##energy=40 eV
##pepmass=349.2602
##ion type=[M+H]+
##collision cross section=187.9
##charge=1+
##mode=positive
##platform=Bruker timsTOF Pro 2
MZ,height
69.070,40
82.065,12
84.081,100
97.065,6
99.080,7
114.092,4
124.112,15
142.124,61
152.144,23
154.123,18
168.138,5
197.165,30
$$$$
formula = C19H32N4O2
smiles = CC(C)=CCN1CCC(NC(c2nc(C)no2)C2CCOCC2)CC1
name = N-[(3-methyl-1,2,4-oxadiazol-5-yl)(oxan-4-yl)methyl]-1-(3-methylbut-2-en-1-yl)piperidin-4-amine
